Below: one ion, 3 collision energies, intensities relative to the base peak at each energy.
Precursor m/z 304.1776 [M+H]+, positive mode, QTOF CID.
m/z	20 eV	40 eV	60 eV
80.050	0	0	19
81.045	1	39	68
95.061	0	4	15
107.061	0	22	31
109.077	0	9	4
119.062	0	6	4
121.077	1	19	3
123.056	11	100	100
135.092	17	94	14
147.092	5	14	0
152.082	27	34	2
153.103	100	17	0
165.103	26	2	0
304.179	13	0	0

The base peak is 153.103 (C8H13N2O+) when the collision energy is low and 123.056 (C6H7N2O+) when it is high.
FRAGMENTS: 165.103 C9H13N2O+; 153.103 C8H13N2O+; 152.082 C7H10N3O+; 147.092 C9H11N2+; 135.092 C8H11N2+; 123.056 C6H7N2O+; 121.077 C7H9N2+; 107.061 C6H7N2+
FORMULA: C15H21N5O2
SMILES: Cc1cc(C(=O)NCC2CCCOC2c2ccn[nH]2)n(C)n1
